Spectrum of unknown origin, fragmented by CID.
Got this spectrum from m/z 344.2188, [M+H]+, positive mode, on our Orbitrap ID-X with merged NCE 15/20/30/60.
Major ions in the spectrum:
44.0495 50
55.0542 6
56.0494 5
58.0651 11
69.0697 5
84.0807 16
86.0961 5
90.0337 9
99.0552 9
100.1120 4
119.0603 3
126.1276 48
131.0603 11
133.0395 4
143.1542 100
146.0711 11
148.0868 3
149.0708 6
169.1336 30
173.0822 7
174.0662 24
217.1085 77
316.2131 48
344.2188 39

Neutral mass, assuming [M+H]+: 344.2188 - 1.0073 = 343.2115 Da.
Within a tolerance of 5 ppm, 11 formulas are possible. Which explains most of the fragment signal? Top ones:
C17H33N3S2 -0.2 ppm, 61%
C17H25N7O -1.6 ppm, 100%
C12H25F4N7 +2.2 ppm, 51%
C16H29N3O5 +2.3 ppm, 59%
C14H26FN7O2 -4.9 ppm, 63%
Highest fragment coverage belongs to C17H25N7O, which deviates by -1.6 ppm and has RDBE 9.
Fragment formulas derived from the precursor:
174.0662 C9H8N3O+, loss of C8H18N4
169.1336 C9H17N2O+, loss of C8H9N5
146.0711 C8H8N3+, loss of C9H18N4O
143.1542 C8H19N2+, loss of C9H7N5O
126.1276 C8H16N+, loss of C9H10N6O
84.0807 C5H10N+, loss of C12H16N6O; tetrahydropyridinium (piperidine type)
44.0495 C2H6N+, loss of C15H20N6O
The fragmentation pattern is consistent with Cc1nnnn1-c1cccc(NC(=O)NCCN2CCC(C)CC2)c1, formula C17H25N7O.
Isomers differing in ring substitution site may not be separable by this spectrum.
